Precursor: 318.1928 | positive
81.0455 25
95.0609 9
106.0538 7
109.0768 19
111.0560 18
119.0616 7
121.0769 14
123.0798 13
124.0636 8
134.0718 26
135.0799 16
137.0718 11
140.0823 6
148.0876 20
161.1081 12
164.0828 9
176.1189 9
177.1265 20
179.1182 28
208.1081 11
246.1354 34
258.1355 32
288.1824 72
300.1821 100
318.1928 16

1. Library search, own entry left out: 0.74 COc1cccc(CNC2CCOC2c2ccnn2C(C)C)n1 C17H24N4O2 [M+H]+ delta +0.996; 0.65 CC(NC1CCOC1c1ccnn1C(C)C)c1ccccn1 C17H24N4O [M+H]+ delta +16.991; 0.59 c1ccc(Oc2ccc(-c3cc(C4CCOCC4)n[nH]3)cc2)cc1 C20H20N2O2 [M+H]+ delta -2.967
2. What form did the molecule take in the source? [M+H]+
3. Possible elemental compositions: C16H23N5O2 (+1.1 ppm), C16H31NOS2 (+2.6 ppm), C11H24ClN9 (+3.8 ppm), C11H23F4N5O (+5.2 ppm), C13H27N5O2S (-9.5 ppm); 15 CHNOPSFCl formulas within 10 ppm
4. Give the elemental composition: C16H23N5O2
5. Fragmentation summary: 300.1821 C16H22N5O+; 288.1824 C15H22N5O+; 246.1354 C12H16N5O+
6. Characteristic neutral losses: H2O (water) to 300.1821, CH2O (formaldehyde) to 288.1824
7. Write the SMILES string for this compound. COc1nccc(CNC2CCOC2c2ccnn2C(C)C)n1
8. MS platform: Bruker timsTOF Pro 2
9. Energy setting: stepped 20/40/60 eV
10. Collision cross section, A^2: 170.9
